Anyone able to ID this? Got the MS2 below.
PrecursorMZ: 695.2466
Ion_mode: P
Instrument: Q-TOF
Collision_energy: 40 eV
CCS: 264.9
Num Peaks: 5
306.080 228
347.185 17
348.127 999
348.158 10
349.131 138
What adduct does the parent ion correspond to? [2M+H]+. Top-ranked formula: C18H21NO4S. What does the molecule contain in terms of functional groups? amide, sulfone, benzene ring, furan. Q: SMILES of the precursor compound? CC(C)c1ccc2c(c1)CCCN2C(=O)c1ccc(S(C)(=O)=O)o1. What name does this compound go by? 1-(5-methanesulfonylfuran-2-carbonyl)-6-(propan-2-yl)-1,2,3,4-tetrahydroquinoline.
